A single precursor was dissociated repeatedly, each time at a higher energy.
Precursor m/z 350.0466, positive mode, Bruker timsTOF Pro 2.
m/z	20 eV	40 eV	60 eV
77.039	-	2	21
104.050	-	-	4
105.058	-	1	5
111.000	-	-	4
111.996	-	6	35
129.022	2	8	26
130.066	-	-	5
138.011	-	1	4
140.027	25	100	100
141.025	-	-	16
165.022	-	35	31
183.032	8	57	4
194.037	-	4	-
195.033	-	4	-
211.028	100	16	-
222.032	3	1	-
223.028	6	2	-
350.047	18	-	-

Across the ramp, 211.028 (C9H8ClN2O2+) is the base peak at the low end and 140.027 (C7H7ClN+) at the high end.
Adduct:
[M+H]+
Interpreted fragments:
211.028 C9H8ClN2O2+, 183.032 C8H8ClN2O+, 165.022 C8H6ClN2+, 140.027 C7H7ClN+, 129.022 C5H6ClN2+, 111.996 C5H3ClN+, 77.039 C6H5+
Assigned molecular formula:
C16H13Cl2N3O2
What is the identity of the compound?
1-(2-chlorophenyl)-N-(5-chloropyridin-2-yl)-5-oxopyrrolidine-3-carboxamide
Enter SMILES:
O=C(Nc1ccc(Cl)cn1)C1CC(=O)N(c2ccccc2Cl)C1
